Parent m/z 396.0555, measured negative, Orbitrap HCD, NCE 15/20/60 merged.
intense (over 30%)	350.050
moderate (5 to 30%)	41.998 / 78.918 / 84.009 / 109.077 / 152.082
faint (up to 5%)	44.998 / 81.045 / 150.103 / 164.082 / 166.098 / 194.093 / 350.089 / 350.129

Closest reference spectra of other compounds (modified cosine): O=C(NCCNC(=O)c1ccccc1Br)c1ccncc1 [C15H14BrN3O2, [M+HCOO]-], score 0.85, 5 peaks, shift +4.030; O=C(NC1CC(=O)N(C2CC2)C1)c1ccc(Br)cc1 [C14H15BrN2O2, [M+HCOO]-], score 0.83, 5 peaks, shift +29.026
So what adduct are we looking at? [M+HCOO]-
Calc. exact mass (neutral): 351.0582
Which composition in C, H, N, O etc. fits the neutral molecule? C15H18BrN3O2
Putative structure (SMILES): CCCc1cc(C(=O)NCC(O)c2cccc(Br)c2)n[nH]1
